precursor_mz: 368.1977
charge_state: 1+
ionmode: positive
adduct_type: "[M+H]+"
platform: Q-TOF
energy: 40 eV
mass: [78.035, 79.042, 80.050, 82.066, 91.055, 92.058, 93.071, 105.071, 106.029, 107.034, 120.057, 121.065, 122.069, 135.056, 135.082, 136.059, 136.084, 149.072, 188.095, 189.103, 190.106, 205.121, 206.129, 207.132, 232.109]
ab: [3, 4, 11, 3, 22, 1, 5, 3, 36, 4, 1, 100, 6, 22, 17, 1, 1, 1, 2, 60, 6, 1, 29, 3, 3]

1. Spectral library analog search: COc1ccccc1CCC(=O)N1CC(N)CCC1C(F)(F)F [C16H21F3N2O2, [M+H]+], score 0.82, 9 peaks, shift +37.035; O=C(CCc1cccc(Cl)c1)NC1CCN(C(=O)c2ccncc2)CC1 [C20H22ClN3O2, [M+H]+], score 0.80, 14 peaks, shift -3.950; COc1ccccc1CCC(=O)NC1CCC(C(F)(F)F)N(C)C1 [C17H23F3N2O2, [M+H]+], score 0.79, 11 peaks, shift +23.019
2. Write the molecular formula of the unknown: C21H25N3O3
3. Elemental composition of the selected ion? C21H26N3O3+
4. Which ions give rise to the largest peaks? 206.129 C11H16N3O+, 189.103 C11H13N2O+, 121.065 C8H9O+, 106.029 C6H4NO+, 91.055 C7H7+
5. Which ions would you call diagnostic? 91.055 = benzyl/tropylium
6. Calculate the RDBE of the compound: 11
7. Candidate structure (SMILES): COc1ccccc1CCC(=O)NC1CCN(C(=O)c2ccncc2)CC1
